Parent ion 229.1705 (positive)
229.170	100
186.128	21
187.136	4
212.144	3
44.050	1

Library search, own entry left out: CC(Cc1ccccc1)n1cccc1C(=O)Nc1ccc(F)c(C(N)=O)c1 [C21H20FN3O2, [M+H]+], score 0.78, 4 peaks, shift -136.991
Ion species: [M+H]+
What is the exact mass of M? 228.1626
Write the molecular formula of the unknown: C15H20N2
Can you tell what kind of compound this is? 1,4-benzodiazepines
Name: Vabicaserin
Any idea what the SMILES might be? c1cc2c3c(c1)C1CCCC1CN3CCNC2
Instrument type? Orbitrap ID-X
CE: NCE 20%
